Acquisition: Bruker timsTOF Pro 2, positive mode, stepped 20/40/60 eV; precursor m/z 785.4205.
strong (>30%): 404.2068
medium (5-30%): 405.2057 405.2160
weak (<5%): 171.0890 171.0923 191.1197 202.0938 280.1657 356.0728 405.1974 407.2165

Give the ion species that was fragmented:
[2M+Na]+
What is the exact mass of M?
381.2165
Formula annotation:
C21H27N5O2
Any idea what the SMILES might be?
CC1CN(c2ccc(CNC(=O)N(Cc3ccccn3)C3CC3)cn2)CCO1
